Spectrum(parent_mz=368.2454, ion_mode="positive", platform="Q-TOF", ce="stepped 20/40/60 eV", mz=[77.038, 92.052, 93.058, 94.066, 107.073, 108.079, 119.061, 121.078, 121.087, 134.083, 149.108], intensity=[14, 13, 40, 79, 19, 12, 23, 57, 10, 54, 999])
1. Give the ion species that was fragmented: [M+H]+
2. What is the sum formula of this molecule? C21H29N5O
3. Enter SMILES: c1cc(NC(=O)C2CCN(Cc3ccc(N(C)CC)nc3)CC2)ncc1C
